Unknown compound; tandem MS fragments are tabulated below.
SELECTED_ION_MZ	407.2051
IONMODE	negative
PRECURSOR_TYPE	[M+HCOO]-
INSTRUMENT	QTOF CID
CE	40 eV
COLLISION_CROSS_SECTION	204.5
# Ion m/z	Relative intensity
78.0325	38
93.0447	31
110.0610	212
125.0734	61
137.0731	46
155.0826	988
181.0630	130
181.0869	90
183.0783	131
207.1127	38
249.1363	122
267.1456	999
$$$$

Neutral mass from [M+HCOO]-: 407.2051 - 44.9982 = 362.2069 Da.
Taking C17H26N6O3 from the 40 candidates at 10 ppm (+0.7 ppm error, RDBE 8).
With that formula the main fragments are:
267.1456 C12H19N4O3-, loss of C6H8N2O2
249.1363 C12H17N4O2-, loss of C6H10N2O3
207.1127 C11H15N2O2-, loss of C7H12N4O3
155.0826 C7H11N2O2-, loss of C11H16N4O3
137.0731 C7H9N2O-, loss of C11H18N4O4
125.0734 C6H9N2O-, loss of C12H18N4O4
110.0610 C6H8NO-, loss of C12H19N5O4
93.0447 C5H5N2-, loss of C13H22N4O5
Answer: 3-[(3-methyl-1H-pyrazol-4-yl)methyl]-1-[(oxan-4-yl)[3-(propan-2-yl)-1,2,4-oxadiazol-5-yl]methyl]urea; C17H26N6O3; Cc1n[nH]cc1CNC(=O)NC(c1nc(C(C)C)no1)C1CCOCC1
